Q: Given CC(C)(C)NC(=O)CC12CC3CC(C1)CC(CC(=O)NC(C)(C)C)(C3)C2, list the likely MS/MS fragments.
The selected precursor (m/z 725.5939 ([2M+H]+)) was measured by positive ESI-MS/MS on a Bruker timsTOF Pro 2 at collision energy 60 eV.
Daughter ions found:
74.0970 / 25 <C4H12N+>
248.1994 / 100 <C16H26NO+>
262.2158 / 32 <C17H28NO+>
290.2140 / 93 <C18H28NO2+>
307.2385 / 38 <C18H31N2O2+>
CCS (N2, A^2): 281.6
